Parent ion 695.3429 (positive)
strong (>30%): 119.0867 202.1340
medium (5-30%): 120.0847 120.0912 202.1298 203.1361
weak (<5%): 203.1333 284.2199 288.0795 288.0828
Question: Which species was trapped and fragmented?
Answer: [2M+H]+
Question: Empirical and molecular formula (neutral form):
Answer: C18H25N3O2S
Question: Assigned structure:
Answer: Cc1cc(C)cc(CS(=O)(=O)c2nnc(C)n2C2CCCCC2)c1
Question: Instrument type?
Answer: Bruker timsTOF Pro 2
Question: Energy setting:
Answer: 60 eV
